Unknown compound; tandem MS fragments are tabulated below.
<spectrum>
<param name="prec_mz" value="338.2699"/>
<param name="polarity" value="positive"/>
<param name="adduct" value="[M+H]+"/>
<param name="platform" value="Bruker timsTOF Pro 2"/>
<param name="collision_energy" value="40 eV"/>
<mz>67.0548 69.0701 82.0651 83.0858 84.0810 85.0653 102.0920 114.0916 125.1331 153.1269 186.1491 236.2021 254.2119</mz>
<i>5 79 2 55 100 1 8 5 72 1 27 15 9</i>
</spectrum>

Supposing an [M+H]+ ion, M works out to 338.2699 - 1.0073 = 337.2626 Da.
Exam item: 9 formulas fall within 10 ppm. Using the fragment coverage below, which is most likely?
C13H35N7OS +0.7 ppm, 94%
C20H35NO3 +2.8 ppm, 100%
C14H36N5O2P +5.8 ppm, 98%
C13H32FN7O2 +7.3 ppm, 98%
Rather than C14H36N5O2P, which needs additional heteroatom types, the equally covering C20H35NO3 is selected (+2.8 ppm, RDBE 4).
Fragment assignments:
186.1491 C10H20NO2+, loss of C10H16O
125.1331 C9H17+, loss of C11H19NO3
84.0810 C5H10N+, loss of C15H26O3; tetrahydropyridinium (piperidine type)
83.0858 C6H11+, loss of C14H25NO3
69.0701 C5H9+, loss of C15H27NO3
Everything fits 4-(oxan-4-yloxy)-1-(3,3,5-trimethylcyclohexanecarbonyl)piperidine, C20H35NO3, SMILES CC1CC(C(=O)N2CCC(OC3CCOCC3)CC2)CC(C)(C)C1.
